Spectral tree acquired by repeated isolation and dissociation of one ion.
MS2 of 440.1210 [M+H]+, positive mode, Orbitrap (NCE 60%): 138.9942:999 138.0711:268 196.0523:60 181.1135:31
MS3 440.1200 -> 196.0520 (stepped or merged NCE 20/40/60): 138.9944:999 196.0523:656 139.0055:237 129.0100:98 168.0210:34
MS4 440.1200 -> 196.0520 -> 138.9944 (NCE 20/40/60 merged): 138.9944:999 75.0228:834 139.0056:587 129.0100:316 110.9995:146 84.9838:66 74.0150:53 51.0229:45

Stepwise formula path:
C20H24ClFN3O3S+ -(C10H13FN2O2S)-> C10H11ClNO+ -(C3H7N)-> C7H4ClO+
Which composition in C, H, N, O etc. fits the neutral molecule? C20H23ClFN3O3S. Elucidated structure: O=S(=O)(CCCNC(=O)c1ccc(Cl)cc1)N1CCN(c2ccc(F)cc2)CC1.
